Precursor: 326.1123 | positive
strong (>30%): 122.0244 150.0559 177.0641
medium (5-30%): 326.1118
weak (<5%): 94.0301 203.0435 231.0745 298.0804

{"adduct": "[M+H]+", "formula": "C15H14F3N3O2", "rdbe": "9", "groups": "amide; pyridine; trifluoromethyl", "smiles": "CCOc1ncccc1C(=O)N(CC(F)(F)F)c1ccccn1", "instrument": "Bruker timsTOF Pro 2", "collision_energy": "20 eV"}
